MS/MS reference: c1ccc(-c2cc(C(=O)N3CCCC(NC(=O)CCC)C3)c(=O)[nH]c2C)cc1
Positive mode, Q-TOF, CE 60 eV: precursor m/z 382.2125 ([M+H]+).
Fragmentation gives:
129.071 Th / 1000, 212.071 Th / 724 = C13H10NO2+, 84.081 Th / 293 = C5H10N+, 156.081 Th / 185 = C11H10N+, 128.063 Th / 160, 115.055 Th / 139, 157.065 Th / 127, 184.076 Th / 113 = C12H10NO+, 169.052 Th / 64 = C11H7NO+, 166.066 Th / 64 = C12H8N+, 127.055 Th / 57, 141.071 Th / 32, 154.123 Th / 25 = C9H16NO+
CCS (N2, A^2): 191.2
